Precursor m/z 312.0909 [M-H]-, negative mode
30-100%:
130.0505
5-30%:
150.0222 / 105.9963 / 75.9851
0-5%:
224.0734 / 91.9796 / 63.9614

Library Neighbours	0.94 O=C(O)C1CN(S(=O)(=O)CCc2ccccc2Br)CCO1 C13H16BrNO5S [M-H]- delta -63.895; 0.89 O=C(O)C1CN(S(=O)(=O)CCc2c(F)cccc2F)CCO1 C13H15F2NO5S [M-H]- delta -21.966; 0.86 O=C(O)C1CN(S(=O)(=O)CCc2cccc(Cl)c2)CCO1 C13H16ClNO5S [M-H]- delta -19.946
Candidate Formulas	C14H19NO5S (-0.7 ppm), C10H15F4N5S (-0.8 ppm), C9H14F3N5O4 (-5.1 ppm); 45 CHNOPSFCl formulas within 10 ppm
Formula	C14H19NO5S
Smiles	Cc1cccc(C)c1CS(=O)(=O)N1CCOC(C(=O)O)C1
Instrument	Bruker timsTOF Pro 2
Collision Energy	40 eV
Ccs	179.4
